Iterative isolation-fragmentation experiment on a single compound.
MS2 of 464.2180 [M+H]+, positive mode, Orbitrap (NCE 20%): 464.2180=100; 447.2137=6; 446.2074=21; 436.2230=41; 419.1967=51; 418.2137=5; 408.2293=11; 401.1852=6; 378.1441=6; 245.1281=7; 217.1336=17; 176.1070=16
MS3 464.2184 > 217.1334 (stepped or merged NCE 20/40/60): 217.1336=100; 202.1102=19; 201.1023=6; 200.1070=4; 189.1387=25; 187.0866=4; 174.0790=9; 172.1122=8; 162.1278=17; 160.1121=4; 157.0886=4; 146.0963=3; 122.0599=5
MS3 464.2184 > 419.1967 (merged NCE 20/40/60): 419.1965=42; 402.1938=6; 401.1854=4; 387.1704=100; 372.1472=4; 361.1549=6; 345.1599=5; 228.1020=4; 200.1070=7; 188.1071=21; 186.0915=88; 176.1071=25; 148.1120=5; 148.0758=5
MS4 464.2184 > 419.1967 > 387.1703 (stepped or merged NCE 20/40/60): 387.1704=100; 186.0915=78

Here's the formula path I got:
C26H30N3O5+ -(C13H13NO4)-> C13H17N2O+
C26H30N3O5+ -(CH3NO)-> C25H27N2O4+ -(CH4O)-> C24H23N2O3+
FORMULA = C26H29N3O5
CLASS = 1-benzopyrans
SMILES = CC1(C)C=Cc2c(ccc3c2[N+]([O-])=C2C3(O)CC34NC(=O)C5(CCCN5C3=O)CC4C2(C)C)O1
NAME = (-)-Notoamide U
MAIN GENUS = Aspergillus
